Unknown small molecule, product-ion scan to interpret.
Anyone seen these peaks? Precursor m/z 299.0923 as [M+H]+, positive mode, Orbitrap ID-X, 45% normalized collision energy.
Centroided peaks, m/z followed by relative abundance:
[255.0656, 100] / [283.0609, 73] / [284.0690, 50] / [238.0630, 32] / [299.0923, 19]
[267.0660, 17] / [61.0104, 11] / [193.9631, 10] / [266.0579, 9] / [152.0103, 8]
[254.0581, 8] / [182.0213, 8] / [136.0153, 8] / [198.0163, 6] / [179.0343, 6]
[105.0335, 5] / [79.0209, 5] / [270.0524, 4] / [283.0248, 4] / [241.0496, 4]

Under [M+H]+, neutral M equals 299.0923 - 1.0073 = 298.0850 Da.
Neutral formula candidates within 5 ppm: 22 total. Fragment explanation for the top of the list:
C10H14N6O3S +0.7 ppm, 87%
C9H16ClFN4O4 +2.1 ppm, 86%
C8H16FN4O5P +2.6 ppm, 89%
C17H14O5 +3.0 ppm, 90%
C15H16F2O2S +3.7 ppm, 93%
Parsimony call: C17H14O5 (+3.0 ppm, RDBE 11) beats C15H16F2O2S, which covers the fragments equally but needs more heteroatom kinds.
Main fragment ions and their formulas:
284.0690 C16H12O5+, loss of a methyl radical (CH3)
283.0609 C16H11O5+, loss of CH4
270.0524 C15H10O5+, loss of C2H5
267.0660 C16H11O4+, loss of methanol (CH4O)
266.0579 C16H10O4+, loss of CH5O
255.0656 C15H11O4+, loss of C2H4O
254.0581 C15H10O4+, loss of C2H5O
238.0630 C15H10O3+, loss of C2H5O2
179.0343 C9H7O4+, loss of C8H8O
Here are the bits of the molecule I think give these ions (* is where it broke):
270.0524 *Oc1cc(O)c2c(=O)cc(-c3ccccc3)oc2c1O*
238.0630 *c1cc(O)c2c(=O)cc(-c3ccccc3)oc2c1*
Which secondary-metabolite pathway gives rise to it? Shikimates and Phenylpropanoids / Flavonoids / Flavones
Record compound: Moslosooflavone [C17H14O5] c1(=O)cc(-c2ccccc2)oc2c(OC)c(OC)cc(O)c12
